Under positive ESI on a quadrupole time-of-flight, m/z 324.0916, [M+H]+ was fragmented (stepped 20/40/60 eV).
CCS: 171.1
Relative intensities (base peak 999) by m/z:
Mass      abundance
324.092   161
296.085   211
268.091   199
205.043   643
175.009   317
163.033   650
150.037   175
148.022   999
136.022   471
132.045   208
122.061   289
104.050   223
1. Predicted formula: C16H13N5OS
2. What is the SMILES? c1cccc2nnn(CC(=O)NCc3nc4ccccc4s3)c12
